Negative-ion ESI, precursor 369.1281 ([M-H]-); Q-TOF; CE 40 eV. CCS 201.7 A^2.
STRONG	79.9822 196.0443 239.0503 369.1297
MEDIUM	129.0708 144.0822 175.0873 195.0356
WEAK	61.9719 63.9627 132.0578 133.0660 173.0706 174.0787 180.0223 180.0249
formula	C20H22N2O3S
groups	amide, sulfonamide, benzene ring
smiles	Cc1cccc2c1CCC2NC(=O)c1cc2c(c(S(N)(=O)=O)c1)CCC2
